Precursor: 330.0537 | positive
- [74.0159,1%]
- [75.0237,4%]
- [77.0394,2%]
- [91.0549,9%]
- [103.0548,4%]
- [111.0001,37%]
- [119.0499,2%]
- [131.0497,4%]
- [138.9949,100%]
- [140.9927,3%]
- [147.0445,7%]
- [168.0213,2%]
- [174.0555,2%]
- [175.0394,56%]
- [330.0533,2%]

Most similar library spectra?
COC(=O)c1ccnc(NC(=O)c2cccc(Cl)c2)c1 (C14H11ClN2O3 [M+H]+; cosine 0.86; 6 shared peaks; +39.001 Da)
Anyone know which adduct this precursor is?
[M+H]+
Candidate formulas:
C17H12ClNO4 (+2.9 ppm), C8H17ClN5O3PS (-4.3 ppm), C10H6F3N7O3 (-6.1 ppm); 86 CHNOPSFCl formulas within 10 ppm
Write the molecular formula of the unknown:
C17H12ClNO4
What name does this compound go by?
3-{[(2-chlorophenyl)formamido]methyl}-1-benzofuran-2-carboxylic acid
Canonical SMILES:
O=C(NCc1c(C(=O)O)oc2ccccc12)c1ccccc1Cl
Which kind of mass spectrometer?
Bruker timsTOF Pro 2
CE:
20/40/60 eV combined
Collision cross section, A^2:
171.3
